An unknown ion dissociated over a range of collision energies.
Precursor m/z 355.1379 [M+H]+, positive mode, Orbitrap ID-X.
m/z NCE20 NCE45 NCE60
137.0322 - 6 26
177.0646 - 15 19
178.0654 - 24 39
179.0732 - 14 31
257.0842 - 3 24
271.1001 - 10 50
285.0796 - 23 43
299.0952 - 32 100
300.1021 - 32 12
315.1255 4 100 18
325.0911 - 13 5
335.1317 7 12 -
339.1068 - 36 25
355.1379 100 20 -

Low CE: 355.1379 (C16H18F3N4O2+) most intense. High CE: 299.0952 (C15H12FN4O2+) most intense.
{"fragments": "339.1068 C15H14F3N4O2+, 335.1317 C16H17F2N4O2+, 325.0911 C14H12F3N4O2+, 315.1255 C16H16FN4O2+, 300.1021 C15H13FN4O2+, 299.0952 C15H12FN4O2+, 285.0796 C14H10FN4O2+, 179.0732 C8H8FN4+", "formula": "C16H17F3N4O2", "smiles": "COc1cc(Nc2ncc(C(F)(F)F)c(NC3CC3)n2)ccc1OC"}
